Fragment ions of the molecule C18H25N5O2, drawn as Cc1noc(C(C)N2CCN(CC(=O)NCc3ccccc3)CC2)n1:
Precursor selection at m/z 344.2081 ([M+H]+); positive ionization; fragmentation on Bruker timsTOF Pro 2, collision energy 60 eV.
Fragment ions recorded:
Mass	Height [%]	label
70.0655	3	C4H8N+
80.0496	2	C5H6N+
82.0657	44	C5H8N+
83.0611	10	C4H7N2+
84.0813	9	C5H10N+
91.0549	58	C7H7+
94.0658	4	C6H8N+
95.0610	3	C5H7N2+
96.0689	4	C5H8N2+
96.0812	7	C6H10N+
97.0769	100	C5H9N2+
109.0768	2	C6H9N2+
110.0843	9	C6H10N2+
111.0922	9	C6H11N2+
112.1003	45	C6H12N2+
125.1079	66	C7H13N2+
135.0446	3
Ion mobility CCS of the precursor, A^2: 191.1
